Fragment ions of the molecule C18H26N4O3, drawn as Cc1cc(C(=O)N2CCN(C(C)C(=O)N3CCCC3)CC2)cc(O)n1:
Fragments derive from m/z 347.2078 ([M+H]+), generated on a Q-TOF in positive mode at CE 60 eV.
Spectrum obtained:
80.049[12]|108.045[100]|136.040[70]|143.061[21]|161.072[14]|162.056[16]|187.087[39]|205.098[22]
